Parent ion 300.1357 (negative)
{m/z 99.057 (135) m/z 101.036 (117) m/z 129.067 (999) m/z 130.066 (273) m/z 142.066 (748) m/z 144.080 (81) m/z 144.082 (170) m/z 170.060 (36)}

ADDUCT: [M-H]-
FORMULA: C16H19N3O3
FRAGMENTS: 170.060 C11H8NO-; 144.082 C10H10N-; 142.066 C10H8N-; 130.066 C9H8N-; 129.067 C5H9N2O2-; 101.036 C3H5N2O2-; 99.057 C4H7N2O-
SMILES: Cc1ccc2c(CC(=O)NC3(C(N)=O)CCOC3)c[nH]c2c1
INSTRUMENT: Bruker timsTOF Pro 2
COLLISION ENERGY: 60 eV
CCS: 169.3
